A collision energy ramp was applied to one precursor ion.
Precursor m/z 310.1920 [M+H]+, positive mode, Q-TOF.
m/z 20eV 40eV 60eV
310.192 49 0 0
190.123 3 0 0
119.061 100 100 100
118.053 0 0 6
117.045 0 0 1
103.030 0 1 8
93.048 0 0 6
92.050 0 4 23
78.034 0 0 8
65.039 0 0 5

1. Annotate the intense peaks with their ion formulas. 119.061 C7H7N2+; 92.050 C6H6N+
2. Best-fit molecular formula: C19H23N3O
3. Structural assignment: Cn1cc(CN2CCCC(CO)(c3ccccc3)C2)cc1C#N
